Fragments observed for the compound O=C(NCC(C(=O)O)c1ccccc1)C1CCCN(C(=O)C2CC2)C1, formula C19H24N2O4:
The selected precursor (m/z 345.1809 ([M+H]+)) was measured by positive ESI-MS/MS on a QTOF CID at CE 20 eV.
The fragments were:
152.108 , 11.4 <C9H14NO+>
179.119 , 12.0 <C10H15N2O+>
180.103 , 76.3 <C10H14NO2+>
209.129 , 20.1 <C11H17N2O2+>
277.156 , 12.9 <C15H21N2O3+>
299.177 , 13.9 <C18H23N2O2+>
327.171 , 69.0 <C19H23N2O3+>
345.182 , 100.0 <C19H25N2O4+>
